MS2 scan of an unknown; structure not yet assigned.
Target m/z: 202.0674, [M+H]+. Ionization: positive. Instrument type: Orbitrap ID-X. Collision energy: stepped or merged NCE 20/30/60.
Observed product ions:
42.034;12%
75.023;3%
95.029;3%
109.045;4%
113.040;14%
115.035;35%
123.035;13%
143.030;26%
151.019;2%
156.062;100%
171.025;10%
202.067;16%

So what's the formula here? C9H9F2NO2
Compound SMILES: CNC(C(=O)O)c1cc(F)ccc1F
